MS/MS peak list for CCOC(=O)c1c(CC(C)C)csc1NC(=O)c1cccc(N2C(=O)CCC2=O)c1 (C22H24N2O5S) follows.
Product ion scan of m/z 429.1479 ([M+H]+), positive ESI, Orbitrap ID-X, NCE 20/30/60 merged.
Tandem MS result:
>30%: 132.044 [C8H6NO+]; 202.050 [C11H8NO3+]; 383.106 [C20H19N2O4S+]. 5-30%: 174.055 [C10H8NO2+]; 192.065. <5%: 104.049 [C7H6N+]; 146.060 [C9H8NO+]; 429.148 [C22H25N2O5S+].
